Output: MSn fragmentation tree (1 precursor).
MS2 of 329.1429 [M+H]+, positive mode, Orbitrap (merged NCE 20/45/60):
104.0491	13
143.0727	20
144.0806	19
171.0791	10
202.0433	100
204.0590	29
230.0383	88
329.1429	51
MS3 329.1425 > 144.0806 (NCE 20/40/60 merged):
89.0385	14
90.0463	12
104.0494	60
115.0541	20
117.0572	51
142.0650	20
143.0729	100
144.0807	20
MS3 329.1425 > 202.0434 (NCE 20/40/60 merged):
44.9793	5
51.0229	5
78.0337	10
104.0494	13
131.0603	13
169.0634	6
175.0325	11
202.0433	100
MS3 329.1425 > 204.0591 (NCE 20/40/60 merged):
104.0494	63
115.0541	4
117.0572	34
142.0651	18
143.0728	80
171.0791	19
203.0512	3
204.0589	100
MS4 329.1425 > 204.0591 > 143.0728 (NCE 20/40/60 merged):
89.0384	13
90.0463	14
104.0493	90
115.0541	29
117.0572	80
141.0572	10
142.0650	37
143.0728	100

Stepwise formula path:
C17H21N4OS+ -(C7H13NO)-> C10H8N3S+
C17H21N4OS+ -(C7H11NO)-> C10H10N3S+
1. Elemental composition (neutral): C17H20N4OS
2. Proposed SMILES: O=C(CSc1ccc(-c2ccncc2)nn1)NC1CCCCC1
